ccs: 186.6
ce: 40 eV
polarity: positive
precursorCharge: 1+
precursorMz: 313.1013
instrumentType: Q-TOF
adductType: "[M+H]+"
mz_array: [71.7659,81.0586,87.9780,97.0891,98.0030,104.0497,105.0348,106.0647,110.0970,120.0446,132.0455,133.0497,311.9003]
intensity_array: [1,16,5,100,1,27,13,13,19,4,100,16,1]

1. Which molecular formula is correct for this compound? C14H17FN2O3S
2. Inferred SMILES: CC1(F)CCCN(S(=O)(=O)Cc2noc3ccccc23)C1
